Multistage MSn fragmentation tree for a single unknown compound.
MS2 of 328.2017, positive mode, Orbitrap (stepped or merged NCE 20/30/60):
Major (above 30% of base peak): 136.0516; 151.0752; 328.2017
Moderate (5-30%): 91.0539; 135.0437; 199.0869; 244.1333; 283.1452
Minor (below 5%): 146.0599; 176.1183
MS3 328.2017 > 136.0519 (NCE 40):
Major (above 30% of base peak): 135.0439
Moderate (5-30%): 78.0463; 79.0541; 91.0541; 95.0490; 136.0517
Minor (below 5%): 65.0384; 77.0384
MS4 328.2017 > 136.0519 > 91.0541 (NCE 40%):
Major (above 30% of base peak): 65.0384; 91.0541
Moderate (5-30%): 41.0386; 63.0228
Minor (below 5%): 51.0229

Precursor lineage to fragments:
C19H26N3O2+ -(C11H18N3)-> C8H8O2+ -(CHO2)-> C7H7+
- Anyone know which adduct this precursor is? [M+H]+
- From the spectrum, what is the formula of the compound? C19H25N3O2
- Output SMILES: COc1cccc(CN2CCN(Cc3cccnc3)CC2)c1OC
- Record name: 1-(2,3-dimethoxybenzyl)-4-(pyridin-3-ylmethyl)piperazine
